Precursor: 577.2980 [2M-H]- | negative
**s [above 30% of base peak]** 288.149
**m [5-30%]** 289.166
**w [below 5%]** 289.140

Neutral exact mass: 289.1539
Identify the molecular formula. C14H19N5O2
Instrument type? Bruker timsTOF Pro 2
CE: 20 eV
